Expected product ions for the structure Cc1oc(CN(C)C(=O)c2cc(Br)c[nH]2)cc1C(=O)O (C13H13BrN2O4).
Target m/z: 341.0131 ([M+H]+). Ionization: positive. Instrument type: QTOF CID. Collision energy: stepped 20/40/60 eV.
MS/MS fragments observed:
121.0270[65]|139.0400[100]|171.9398[94]
